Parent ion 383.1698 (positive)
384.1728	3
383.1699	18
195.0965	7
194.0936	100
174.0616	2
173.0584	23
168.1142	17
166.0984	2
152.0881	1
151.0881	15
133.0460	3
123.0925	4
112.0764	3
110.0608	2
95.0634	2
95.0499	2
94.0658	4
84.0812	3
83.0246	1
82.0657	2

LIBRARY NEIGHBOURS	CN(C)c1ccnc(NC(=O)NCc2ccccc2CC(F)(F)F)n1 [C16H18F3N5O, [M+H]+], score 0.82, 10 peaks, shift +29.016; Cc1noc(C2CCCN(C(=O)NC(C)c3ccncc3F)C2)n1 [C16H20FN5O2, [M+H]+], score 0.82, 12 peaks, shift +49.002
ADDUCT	[M+H]+
FORMULA	C18H21F3N4O2
FRAGMENTS	194.0936 C9H12N3O2+; 173.0584 C9H8F3+; 112.0764 C6H10NO+; 84.0812 C5H10N+
GROUPS	urea, benzene ring, piperidine, trifluoromethyl
SMILES	Cc1noc(C2CCN(C(=O)NCc3ccc(C(F)(F)F)cc3C)CC2)n1
INSTRUMENT	Bruker timsTOF Pro 2
COLLISION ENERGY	20/40/60 eV combined
CCS	184.8
